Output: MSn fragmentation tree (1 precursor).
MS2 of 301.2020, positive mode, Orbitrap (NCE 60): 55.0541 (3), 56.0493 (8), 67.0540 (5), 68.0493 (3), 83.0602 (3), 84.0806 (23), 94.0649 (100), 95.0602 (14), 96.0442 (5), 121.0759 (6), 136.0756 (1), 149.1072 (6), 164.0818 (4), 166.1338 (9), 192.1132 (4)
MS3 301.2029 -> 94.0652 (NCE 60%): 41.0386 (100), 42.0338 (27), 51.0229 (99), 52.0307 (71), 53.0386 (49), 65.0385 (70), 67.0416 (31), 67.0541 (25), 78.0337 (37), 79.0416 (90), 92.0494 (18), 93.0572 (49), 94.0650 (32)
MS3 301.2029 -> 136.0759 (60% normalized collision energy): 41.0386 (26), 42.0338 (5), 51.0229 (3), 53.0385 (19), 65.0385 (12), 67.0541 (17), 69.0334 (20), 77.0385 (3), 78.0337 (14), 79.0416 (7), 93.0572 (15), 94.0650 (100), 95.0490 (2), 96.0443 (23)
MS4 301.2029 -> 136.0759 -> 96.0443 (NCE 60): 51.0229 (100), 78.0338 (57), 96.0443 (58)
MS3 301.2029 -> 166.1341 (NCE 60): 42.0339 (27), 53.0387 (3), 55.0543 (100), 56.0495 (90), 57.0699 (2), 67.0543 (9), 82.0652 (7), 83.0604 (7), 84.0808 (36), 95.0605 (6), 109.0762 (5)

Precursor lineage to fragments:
C17H25N4O+ -(C11H17N3O)-> C6H8N+
C17H25N4O+ -(C9H15N3)-> C8H10NO+ -(C3H4)-> C5H6NO+
C17H25N4O+ -(C8H9NO)-> C9H16N3+
Identify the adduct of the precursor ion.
[M+H]+
Anyone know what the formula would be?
C17H24N4O
Structure, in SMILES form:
C1CN(C(=O)CC(C)n2cccc2)CCC1c1ccnn1C
